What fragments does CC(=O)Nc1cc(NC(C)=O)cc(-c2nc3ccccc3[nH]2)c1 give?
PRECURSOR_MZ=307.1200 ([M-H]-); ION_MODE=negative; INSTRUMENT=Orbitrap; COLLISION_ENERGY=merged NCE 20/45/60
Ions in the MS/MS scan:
S (30-100%): [182.072 / 223.098 / 265.109 / 307.120]
W (0-5%): [206.071 / 249.077]
